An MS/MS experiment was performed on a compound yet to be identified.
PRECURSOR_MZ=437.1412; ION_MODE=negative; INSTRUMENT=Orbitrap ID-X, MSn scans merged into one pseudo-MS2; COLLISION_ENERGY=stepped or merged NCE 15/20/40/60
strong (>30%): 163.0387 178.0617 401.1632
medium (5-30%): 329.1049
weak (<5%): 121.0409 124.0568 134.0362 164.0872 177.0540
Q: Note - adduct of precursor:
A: [M+Cl]-
Q: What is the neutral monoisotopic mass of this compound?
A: 402.1703
Q: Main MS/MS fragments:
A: 401.1632 C20H22FN4O4-; 178.0617 C8H8N3O2-
Q: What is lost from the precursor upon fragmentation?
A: ClH (hydrogen chloride) to 401.1632
Q: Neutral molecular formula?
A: C20H23FN4O4
Q: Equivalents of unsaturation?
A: 11
Q: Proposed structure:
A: COCCCn1c(C(=O)Nc2ccc(C)c(F)c2)cc2c(=O)n(C)c(=O)n(C)c21
